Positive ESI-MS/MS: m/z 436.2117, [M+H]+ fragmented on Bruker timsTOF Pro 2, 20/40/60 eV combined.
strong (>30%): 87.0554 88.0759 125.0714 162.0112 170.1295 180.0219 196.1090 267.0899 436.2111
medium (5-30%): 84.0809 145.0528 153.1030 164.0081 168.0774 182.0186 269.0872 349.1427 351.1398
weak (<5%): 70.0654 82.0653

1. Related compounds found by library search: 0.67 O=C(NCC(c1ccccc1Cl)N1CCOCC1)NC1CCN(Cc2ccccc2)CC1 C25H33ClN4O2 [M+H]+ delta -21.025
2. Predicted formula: C21H30ClN5O3
3. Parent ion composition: C21H31ClN5O3+
4. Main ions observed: 267.0899 C13H16ClN2O2+; 180.0219 C9H7ClNO+; 170.1295 C8H16N3O+; 125.0714 C6H9N2O+; 88.0759 C4H10NO+
5. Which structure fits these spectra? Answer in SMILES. O=C(NCC(c1ccc(Cl)cc1)N1CCOCC1)N1CCC(N2CCNC2=O)CC1
6. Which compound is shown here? N-[2-(4-chlorophenyl)-2-(morpholin-4-yl)ethyl]-4-(2-oxoimidazolidin-1-yl)piperidine-1-carboxamide
